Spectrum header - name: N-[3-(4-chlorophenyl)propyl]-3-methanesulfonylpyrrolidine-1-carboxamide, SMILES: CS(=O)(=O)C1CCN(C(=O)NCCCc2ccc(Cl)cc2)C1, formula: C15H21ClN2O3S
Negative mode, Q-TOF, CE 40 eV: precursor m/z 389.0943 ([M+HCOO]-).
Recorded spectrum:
intense (> 30 %) | 78.986
moderate (5–30 %) | 63.963, 211.064
faint (≤ 5 %) | 148.042, 193.053
